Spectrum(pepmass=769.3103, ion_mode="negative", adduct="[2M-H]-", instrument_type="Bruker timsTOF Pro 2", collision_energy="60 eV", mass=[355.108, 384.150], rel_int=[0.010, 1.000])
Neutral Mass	385.1572
Formula	C19H23N5O2S
Precursor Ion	C38H45N10O4S2-
Fragments	384.150 C19H22N5O2S-
